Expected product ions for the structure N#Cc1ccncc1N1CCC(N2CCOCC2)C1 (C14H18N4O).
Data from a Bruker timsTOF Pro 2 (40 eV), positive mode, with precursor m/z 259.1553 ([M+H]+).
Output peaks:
{(130.0407, 100) (132.0561, 88) (155.0609, 61) (172.0877, 50) (103.0292, 47) (100.0759, 25) (157.0645, 16) (105.0447, 14)}
CCS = 155.4
